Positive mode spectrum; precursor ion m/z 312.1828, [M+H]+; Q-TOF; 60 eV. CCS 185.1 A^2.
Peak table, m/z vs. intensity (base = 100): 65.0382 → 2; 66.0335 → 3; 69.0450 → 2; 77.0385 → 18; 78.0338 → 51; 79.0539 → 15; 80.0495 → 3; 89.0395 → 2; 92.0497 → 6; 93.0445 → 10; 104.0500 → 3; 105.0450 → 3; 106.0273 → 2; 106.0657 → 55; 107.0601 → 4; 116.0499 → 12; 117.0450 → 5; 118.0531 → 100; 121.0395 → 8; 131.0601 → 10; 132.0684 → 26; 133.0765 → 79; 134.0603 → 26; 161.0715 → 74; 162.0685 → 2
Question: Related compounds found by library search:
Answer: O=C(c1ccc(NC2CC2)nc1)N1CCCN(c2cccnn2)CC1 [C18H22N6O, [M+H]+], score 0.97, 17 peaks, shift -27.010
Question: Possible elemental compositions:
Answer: C14H22FN5O2 (-0.7 ppm), C17H21N5O (+2.9 ppm), C11H23F2N5O3 (-4.4 ppm), C13H27ClFN3O2 (-6.6 ppm), C14H27F2NO2S (+7.9 ppm); 20 CHNOPSFCl formulas within 10 ppm
Question: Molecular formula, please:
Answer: C17H21N5O
Question: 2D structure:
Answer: O=C(c1ccc(NC2CC2)nc1)N1CCC(n2ccnc2)CC1
Question: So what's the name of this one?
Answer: N-cyclopropyl-5-[4-(1H-imidazol-1-yl)piperidine-1-carbonyl]pyridin-2-amine
